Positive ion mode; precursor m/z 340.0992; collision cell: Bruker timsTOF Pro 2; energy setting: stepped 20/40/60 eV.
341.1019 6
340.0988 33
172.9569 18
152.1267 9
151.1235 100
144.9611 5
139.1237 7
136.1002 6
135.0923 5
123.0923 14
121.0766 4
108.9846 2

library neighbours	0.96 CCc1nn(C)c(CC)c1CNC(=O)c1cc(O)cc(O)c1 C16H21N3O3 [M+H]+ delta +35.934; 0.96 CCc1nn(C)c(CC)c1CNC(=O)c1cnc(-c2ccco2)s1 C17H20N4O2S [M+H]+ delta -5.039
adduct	[M+H]+
neutral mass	339.0905
formula	C16H19Cl2N3O
smiles	CCc1nn(C)c(CC)c1CNC(=O)c1c(Cl)cccc1Cl
name	2,6-dichloro-N-[(3,5-diethyl-1-methyl-1H-pyrazol-4-yl)methyl]benzamide
